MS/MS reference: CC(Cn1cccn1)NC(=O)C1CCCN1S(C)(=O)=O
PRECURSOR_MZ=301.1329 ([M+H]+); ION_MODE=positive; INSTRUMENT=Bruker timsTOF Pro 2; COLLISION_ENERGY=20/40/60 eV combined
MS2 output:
70.066,41 <C4H8N+>
86.060,4 <C4H8NO+>
148.044,100 <C5H10NO2S+>
150.040,6
153.103,3 <C8H13N2O+>
233.096,65 <C9H17N2O3S+>
235.093,4
301.133,34 <C12H21N4O3S+>
CCS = 161.0
